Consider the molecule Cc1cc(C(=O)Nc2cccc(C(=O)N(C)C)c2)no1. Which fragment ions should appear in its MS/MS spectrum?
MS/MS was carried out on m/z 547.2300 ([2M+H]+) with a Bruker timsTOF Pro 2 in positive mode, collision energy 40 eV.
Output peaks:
274.118 999 C14H16N3O3+
229.060 321 C12H9N2O3+
184.107 29
164.096 207 C9H12N2O+
